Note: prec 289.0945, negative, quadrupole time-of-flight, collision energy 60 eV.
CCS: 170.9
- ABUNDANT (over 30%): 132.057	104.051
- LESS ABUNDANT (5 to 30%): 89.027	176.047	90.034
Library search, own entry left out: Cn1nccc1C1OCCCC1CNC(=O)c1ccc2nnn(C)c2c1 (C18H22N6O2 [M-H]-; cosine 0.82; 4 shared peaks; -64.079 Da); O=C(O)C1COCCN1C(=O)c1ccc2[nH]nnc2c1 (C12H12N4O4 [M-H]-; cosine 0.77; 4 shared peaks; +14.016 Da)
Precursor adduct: [M-H]-
Formula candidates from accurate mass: C13H14N4O4 (+0.9 ppm), C8H15ClN8O2 (+3.9 ppm), C14H15FN4S (+5.6 ppm), C11H11FN8O (-7.6 ppm); 36 CHNOPSFCl formulas within 10 ppm
Top-ranked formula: C13H14N4O4
Putative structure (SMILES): Cn1nnc2cc(C(=O)N3CCOCC3C(=O)O)ccc21
